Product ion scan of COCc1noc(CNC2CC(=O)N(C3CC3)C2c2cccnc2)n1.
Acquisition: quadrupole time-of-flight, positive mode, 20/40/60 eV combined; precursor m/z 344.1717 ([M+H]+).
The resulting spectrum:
230.129: 100 C13H16N3O+
344.172: 99 C17H22N5O3+
201.103: 56 C12H13N2O+
173.096: 42
118.066: 33 C8H8N+
145.077: 27 C9H9N2+
117.058: 26 C8H7N+
188.119: 18 C11H14N3+
